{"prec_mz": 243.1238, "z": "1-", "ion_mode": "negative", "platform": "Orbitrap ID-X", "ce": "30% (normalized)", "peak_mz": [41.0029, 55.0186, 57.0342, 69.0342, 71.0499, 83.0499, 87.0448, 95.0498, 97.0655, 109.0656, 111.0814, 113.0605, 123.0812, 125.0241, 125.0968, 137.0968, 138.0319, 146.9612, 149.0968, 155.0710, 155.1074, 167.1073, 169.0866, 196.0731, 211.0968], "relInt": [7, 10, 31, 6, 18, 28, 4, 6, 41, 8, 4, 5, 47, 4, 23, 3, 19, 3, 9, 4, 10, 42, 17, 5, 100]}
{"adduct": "[M-H]-", "formula": "C12H20O5", "smiles": "C=C(C(=O)O)C(CCCCC(C)O)C(=O)OC", "name": "8-hydroxy-3-methoxycarbonyl-2-methylidenenonanoic acid", "reported_from": "Apiospora montagnei"}
